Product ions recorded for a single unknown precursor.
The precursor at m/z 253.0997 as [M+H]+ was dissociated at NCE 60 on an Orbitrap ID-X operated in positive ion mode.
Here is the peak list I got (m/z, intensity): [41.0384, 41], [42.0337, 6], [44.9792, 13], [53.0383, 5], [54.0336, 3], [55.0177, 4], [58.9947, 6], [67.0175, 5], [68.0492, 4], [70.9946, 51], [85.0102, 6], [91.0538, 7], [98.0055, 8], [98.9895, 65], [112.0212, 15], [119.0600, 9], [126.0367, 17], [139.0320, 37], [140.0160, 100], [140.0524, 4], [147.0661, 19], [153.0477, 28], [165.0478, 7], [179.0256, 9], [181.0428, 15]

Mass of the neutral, [M+H]+ basis: 253.0997 - 1.0073 = 252.0924 Da
8 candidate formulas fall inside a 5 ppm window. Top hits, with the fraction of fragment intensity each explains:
C7H17ClN6S +0.1 ppm, 61%
C10H18FO4P -1.0 ppm, 26%
C11H18ClFO3 -1.7 ppm, 28%
C12H16N2O2S -3.3 ppm, 94%
C10H10F2N6 -4.3 ppm, 20%
m/z 165.0478: C8H9N2S+ (C12H16N2O2S); unassigned (C7H17ClN6S).
Fragment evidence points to C12H16N2O2S; deviation -3.3 ppm, 6 rings plus double bonds.
Working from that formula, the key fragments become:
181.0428 C8H9N2OS+, loss of C4H8O
165.0478 C8H9N2S+, loss of C4H8O2
153.0477 C7H9N2S+, loss of C5H8O2
140.0160 C6H6NOS+, loss of C6H11NO
139.0320 C6H7N2S+, loss of C6H10O2
112.0212 C5H6NS+, loss of C7H11NO2
98.0055 C4H4NS+, loss of C8H13NO2
42.0337 C2H4N+, loss of C10H13NO2S
41.0384 C3H5+, loss of C9H12N2O2S
Annotation: Cc1nsc(C)c1C(=O)N(C1CC1)C1COC1, C12H16N2O2S
